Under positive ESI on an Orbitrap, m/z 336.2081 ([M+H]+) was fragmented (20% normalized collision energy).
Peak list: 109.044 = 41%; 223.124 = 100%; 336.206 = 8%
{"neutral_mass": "335.2009", "precursor_ion": "C18H27FN3O2+", "fragments": "223.124 C12H16FN2O+, 109.044 C7H6F+", "formula": "C18H26FN3O2", "smiles": "CCC(CC)NC(=O)NCC1CC(=O)N(Cc2ccc(F)cc2)C1"}
